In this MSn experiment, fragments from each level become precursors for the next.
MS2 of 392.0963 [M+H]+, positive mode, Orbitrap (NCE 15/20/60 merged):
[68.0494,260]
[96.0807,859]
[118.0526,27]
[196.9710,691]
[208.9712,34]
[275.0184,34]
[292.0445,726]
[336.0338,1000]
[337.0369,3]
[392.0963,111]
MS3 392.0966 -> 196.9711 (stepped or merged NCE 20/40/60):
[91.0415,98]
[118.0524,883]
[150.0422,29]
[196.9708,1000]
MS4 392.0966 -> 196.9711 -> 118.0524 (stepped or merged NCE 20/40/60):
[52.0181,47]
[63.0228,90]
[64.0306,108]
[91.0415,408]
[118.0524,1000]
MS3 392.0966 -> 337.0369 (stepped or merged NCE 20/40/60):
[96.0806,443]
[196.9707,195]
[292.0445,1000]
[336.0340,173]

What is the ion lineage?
C18H23BrN3O2+ -(C11H17NO2)-> C7H6BrN2+ -(Br)-> C7H6N2+
MolecularFormula:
C18H22BrN3O2
Canonical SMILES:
c1(Br)ccc2nc(C3C4CCC(C4)N3C(=O)OC(C)(C)C)[nH]c2c1
